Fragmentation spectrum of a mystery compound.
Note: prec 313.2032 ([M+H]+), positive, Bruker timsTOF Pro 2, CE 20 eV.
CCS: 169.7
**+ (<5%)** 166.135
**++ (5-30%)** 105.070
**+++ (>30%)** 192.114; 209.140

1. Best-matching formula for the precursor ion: C18H25N4O+
2. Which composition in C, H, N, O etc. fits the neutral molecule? C18H24N4O
3. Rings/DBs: 9
4. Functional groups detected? urea, benzene ring, pyrrolidine, pyrazole
5. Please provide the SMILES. CC(NC(=O)N1CCC(Cc2cnn(C)c2)C1)c1ccccc1
